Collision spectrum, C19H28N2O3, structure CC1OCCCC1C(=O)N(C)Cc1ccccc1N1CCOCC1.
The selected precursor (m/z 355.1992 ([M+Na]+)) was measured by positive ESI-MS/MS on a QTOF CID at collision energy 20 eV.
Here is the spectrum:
112.0762 8 C6H10NO+
114.0915 27 C6H12NO+
156.1007 6
185.0706 100 C11H9N2O+
185.0787 14
200.0919 5 C10H13N2NaO+
203.0709 6
203.0807 16 C11H11N2O2+
203.0842 6
355.2026 40 C19H28N2NaO3+
